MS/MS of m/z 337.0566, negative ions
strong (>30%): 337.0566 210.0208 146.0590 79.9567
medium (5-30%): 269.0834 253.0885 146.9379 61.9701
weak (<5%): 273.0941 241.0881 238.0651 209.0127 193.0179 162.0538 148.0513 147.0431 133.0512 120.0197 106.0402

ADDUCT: [M-H]-
FORMULA: C14H12F2N4O2S
SMILES: Cc1cc2ncc(NS(=O)(=O)Cc3cc(F)ccc3F)cn2n1
INSTRUMENT: Orbitrap ID-X
COLLISION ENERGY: NCE 30%
